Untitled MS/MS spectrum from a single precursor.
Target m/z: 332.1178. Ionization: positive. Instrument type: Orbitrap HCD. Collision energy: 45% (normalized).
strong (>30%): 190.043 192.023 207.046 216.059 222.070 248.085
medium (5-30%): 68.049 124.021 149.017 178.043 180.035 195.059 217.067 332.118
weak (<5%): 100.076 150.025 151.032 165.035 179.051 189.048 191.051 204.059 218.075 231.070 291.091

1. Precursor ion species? [M+H]+
2. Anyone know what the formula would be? C15H17N5O2S
3. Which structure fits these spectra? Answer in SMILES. COC1CC(c2nnc(C)o2)N(c2ncnc3sc(C)cc23)C1
